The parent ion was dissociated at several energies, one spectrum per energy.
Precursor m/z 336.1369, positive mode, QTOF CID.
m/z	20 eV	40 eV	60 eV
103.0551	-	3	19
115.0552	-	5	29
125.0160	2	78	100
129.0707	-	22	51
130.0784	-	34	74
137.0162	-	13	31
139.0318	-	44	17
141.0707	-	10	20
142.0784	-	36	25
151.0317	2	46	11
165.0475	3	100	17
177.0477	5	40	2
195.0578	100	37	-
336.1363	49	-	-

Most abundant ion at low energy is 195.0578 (C11H12ClO+); at high energy it is 125.0160 (C7H6Cl+).
ADDUCT: [M+H]+
FORMULA: C18H22ClNO3
SMILES: C1(C(=O)N2CC(O)C3(CC3)C2)(c2cccc(Cl)c2)CCOCC1
